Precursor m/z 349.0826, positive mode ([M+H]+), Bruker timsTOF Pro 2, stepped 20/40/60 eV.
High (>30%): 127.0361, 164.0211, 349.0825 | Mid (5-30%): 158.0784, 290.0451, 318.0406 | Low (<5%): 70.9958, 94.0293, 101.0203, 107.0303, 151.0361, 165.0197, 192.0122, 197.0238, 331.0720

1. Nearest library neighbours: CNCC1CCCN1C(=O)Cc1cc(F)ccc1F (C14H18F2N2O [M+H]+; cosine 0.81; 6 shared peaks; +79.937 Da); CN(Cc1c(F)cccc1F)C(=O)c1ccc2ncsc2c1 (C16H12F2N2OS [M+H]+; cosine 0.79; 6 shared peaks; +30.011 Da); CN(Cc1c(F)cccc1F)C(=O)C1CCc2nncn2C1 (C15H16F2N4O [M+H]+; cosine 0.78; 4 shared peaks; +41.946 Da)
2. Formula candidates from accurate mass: C13H26Cl2O2S2 (+0.6 ppm), C17H14F2N2O2S (+2.6 ppm), C11H22ClO8P (+3.6 ppm); 118 CHNOPSFCl formulas within 10 ppm
3. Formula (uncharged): C17H14F2N2O2S
4. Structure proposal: CN(Cc1ccc(F)c(F)c1)C(=O)Cc1csc(-c2ccoc2)n1
